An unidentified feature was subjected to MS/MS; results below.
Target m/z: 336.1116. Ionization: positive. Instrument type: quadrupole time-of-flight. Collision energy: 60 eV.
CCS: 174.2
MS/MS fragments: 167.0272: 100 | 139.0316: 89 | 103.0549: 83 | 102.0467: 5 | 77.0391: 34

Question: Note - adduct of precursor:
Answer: [M+H]+
Question: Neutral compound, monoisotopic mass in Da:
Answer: 335.1037
Question: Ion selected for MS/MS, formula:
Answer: C16H19ClN3O3+
Question: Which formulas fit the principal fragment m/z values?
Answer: 167.0272 C9H8ClO+, 139.0316 C8H8Cl+, 103.0549 C8H7+, 102.0467 C8H6+, 77.0391 C6H5+
Question: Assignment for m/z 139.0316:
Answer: C8H8Cl+
Question: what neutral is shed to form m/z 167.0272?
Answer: C7H11N3O2
Question: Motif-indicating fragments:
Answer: 77.0391 = phenyl
Question: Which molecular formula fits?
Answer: C16H18ClN3O3
Question: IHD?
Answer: 9
Question: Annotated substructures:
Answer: amide, benzene ring, pyrazole, aryl chloride
Question: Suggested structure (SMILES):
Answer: Cc1cc(Cl)c(C(=O)NC2COCC2Oc2cn[nH]c2)cc1C
